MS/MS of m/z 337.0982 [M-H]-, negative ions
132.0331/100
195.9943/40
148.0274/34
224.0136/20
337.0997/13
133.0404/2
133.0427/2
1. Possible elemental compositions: C14H18N4O4S (+1.8 ppm), C12H23N2O5PS (-3.1 ppm), C11H16F2N4O6 (+5.0 ppm); 82 CHNOPSFCl formulas within 10 ppm
2. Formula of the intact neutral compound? C14H18N4O4S
3. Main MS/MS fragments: 224.0136 C8H6N3O3S-; 195.9943 C7H4N2O3S-; 132.0331 C7H4N2O-
4. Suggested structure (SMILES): O=c1[nH]c2ccc(S(=O)(=O)N3CC(N4CCC(O)C4)C3)cc2[nH]1
5. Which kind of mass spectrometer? Bruker timsTOF Pro 2
6. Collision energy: 40 eV
7. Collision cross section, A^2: 169.1
